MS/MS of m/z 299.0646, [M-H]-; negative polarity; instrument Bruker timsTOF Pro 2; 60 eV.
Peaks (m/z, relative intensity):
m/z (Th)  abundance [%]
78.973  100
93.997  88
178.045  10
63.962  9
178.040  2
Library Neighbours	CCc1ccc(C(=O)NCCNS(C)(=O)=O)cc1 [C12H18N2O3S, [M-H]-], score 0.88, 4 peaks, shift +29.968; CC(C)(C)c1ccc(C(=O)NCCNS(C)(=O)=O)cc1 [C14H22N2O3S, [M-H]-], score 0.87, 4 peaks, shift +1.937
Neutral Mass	300.0715
Candidate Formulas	C18H14ClFO (+0.5 ppm), C11H16N4O2S2 (+1.4 ppm), C11H16F3O4P (-6.5 ppm); 54 CHNOPSFCl formulas within 10 ppm
Formula	C11H16N4O2S2
Fragments	178.045 C8H8N3S-, 93.997 CH4NO2S-, 78.973 HNO2S-, 63.962 O2S-
Smiles	Cc1nc(NCCNS(C)(=O)=O)c2c(C)csc2n1
Name	N-[2-({2,5-dimethylthieno[2,3-d]pyrimidin-4-yl}amino)ethyl]methanesulfonamide
